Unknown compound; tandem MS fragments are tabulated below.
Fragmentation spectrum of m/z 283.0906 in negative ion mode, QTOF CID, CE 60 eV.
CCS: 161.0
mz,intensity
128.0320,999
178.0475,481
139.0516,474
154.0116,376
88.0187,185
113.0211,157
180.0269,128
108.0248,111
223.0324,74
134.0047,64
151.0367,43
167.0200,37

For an [M-H]- ion, the uncharged species has mass 283.0906 + 1.0073 = 284.0979 Da.
My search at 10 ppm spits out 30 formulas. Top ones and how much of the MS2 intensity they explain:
C8H20N4O3S2 +0.7 ppm, 79%
C13H14F2N2O3 +2.2 ppm, 100%
C13H17FN2O2S -5.6 ppm, 82%
C7H15F2N6O2P +5.8 ppm, 79%
C9H21N2O4PS +6.7 ppm, 93%
Assigning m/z 167.0200 as C8H3F2NO- works for C13H14F2N2O3; the same peak has no subformula in C9H21N2O4PS.
C13H14F2N2O3 was retained as the molecular formula: +2.2 ppm, RDBE 7, best fragment agreement.
Given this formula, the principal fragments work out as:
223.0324 C10H5F2N2O2-, loss of C3H8O
180.0269 C9H4F2NO-, loss of C4H9NO2
178.0475 C10H6F2N-, loss of C3H7NO3
154.0116 C7H2F2NO-, loss of C6H11NO2
139.0516 C6H7N2O2-, loss of C7H6F2O
128.0320 C6H4F2N-, loss of C7H9NO3
113.0211 C6H3F2-, loss of C7H10N2O3
108.0248 C6H3FN-, loss of C7H10FNO3
88.0187 C6H2N-, loss of C7H11F2NO3
Each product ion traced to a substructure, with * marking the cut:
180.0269 *CC(*)C(=O)Nc1ccc(F)c(F)c1
154.0116 *C(=O)Nc1ccc(F)c(F)c1
139.0516 *NC(=O)C1CCCN1C(*)=O
128.0320 *Nc1ccc(F)c(F)c1
Record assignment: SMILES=O=C(OC)N1CCCC1C(=O)Nc1ccc(F)c(F)c1; formula=C13H14F2N2O3
